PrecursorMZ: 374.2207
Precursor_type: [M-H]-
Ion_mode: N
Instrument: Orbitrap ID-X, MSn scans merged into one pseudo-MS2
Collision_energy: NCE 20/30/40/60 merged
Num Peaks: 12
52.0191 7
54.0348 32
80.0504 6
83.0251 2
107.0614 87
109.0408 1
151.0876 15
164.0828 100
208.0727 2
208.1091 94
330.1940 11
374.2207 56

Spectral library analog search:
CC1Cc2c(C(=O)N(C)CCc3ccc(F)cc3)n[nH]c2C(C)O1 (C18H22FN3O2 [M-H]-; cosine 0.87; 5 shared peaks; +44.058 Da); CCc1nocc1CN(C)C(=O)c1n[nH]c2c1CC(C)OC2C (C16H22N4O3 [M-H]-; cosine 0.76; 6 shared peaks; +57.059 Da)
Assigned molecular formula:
C19H29N5O3
Groups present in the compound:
amide; methoxy; pyrazole
In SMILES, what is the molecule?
COCCn1nc(C)c(CN(C)C(=O)c2n[nH]c3c2CC(C)OC3C)c1C
